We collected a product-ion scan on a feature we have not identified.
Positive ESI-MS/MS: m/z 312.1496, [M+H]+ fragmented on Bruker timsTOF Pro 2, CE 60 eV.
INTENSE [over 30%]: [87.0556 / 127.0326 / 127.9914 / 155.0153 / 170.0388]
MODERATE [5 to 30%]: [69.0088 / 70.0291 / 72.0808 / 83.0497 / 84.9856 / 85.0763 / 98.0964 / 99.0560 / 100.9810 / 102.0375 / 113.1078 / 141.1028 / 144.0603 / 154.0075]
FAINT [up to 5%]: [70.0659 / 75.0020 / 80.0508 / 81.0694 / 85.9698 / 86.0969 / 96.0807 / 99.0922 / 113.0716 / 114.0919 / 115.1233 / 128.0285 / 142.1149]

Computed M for [M+H]+: 312.1496 - 1.0073 = 311.1423
Even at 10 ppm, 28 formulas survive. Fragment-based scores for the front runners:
C13H21N5O2S +2.3 ppm, 97%
C12H23ClFN3O3 +3.6 ppm, 85%
C11H23FN3O4P +4.2 ppm, 74%
C10H19F2N5O4 +5.8 ppm, 73%
Annotation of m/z 144.0603 as C5H10N3S+ requires C13H21N5O2S; C12H23ClFN3O3 cannot supply it.
On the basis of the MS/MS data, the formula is C13H21N5O2S (+2.3 ppm; 6 rings and double bonds).
Annotated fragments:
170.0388 C6H8N3OS+, loss of C7H14N2O
154.0075 C5H4N3OS+, loss of C8H18N2O
141.1028 C7H13N2O+, loss of C6H9N3OS
127.9914 C3H2N3OS+, loss of C10H20N2O
127.0326 C5H7N2S+, loss of C8H15N3O2
87.0556 C3H7N2O+, loss of C10H15N3OS
72.0808 C4H10N+, loss of C9H12N4O2S; valine immonium
It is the C13H21N5O2S compound drawn as CC(C)c1nnc(NC(=O)N2CCNC(=O)C2C(C)C)s1.
A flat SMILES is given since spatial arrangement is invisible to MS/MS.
